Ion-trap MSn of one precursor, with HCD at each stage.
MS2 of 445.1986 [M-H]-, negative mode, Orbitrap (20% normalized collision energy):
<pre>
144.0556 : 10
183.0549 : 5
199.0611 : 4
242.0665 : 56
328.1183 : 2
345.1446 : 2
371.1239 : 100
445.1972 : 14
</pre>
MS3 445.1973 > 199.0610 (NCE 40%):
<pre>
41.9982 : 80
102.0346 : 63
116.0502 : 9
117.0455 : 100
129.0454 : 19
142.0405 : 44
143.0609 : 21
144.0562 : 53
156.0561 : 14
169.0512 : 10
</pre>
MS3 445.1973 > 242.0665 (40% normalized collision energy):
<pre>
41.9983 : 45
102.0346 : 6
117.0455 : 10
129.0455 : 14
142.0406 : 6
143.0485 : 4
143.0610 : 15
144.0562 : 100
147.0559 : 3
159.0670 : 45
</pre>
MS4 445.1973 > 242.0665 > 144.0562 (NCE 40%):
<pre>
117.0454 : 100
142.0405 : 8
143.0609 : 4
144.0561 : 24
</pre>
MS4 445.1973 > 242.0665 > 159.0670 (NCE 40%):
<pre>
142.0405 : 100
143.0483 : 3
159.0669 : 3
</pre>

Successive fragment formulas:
C24H25N6O3- -(C14H18N2O2)-> C10H7N4O-
C24H25N6O3- -(C13H17NO)-> C11H8N5O2- -(C3H2N2O2)-> C8H6N3-
C24H25N6O3- -(C13H17NO)-> C11H8N5O2- -(C3HNO2)-> C8H7N4-
{"formula": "C24H26N6O3", "smiles": "CC(C)(C)OC(=O)NC(Cc1c[nH]c2ccccc12)C(=O)NNc1ncnc2ccccc12"}
